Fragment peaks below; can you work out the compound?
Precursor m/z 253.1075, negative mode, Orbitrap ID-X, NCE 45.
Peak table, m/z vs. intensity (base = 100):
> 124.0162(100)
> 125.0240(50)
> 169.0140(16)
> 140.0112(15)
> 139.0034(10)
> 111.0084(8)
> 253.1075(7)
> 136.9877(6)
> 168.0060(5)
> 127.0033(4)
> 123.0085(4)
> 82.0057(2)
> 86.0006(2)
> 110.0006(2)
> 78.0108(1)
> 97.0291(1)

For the [M-H]- case the neutral comes to 253.1075 + 1.0073 = 254.1148 Da.
Got 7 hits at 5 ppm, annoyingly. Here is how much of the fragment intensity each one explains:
C8H19ClN4O3 +0.8 ppm, 1%
C7H19N4O4P +1.5 ppm, 2%
C11H20F2O2S -1.7 ppm, 99%
C13H18O5 -2.5 ppm, 100%
C9H14F4N4 -2.7 ppm, 7%
Coverage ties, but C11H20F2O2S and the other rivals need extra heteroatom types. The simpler C13H18O5 is right (-2.5 ppm; RDBE 5).
Observed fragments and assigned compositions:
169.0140 C7H5O5-, loss of C6H12; gallate
140.0112 C6H4O4-, loss of C7H13O
139.0034 C6H3O4-, loss of C7H14O
125.0240 C6H5O3-, loss of C7H12O2
124.0162 C6H4O3-, loss of C7H13O2
Give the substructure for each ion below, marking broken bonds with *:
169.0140 *OC(=O)c1cc(O)c(O)c(O)c1
125.0240 *c1cc(O)c(O)c(O)c1
124.0162 *c1cc(O)c(O)c(O)c1
Assigned: Hexyl gallate / C13H18O5 / CCCCCCOC(=O)c1cc(O)c(O)c(O)c1
Class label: Benzenoids > Benzene and substituted derivatives > Benzoic acids and derivatives
